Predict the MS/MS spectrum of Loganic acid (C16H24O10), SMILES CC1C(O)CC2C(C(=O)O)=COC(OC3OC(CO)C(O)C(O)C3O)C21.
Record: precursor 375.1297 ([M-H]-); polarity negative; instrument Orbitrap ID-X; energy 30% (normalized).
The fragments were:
Major (30-100%): 59.014 [C2H3O2-] 69.035 [C4H5O-] 89.024 [C3H5O3-] 113.025 [C5H5O3-] 169.087 [C9H13O3-] 213.076 [C10H13O5-]
Moderate (5-30%): 71.014 [C3H3O2-] 95.050 [C6H7O-]
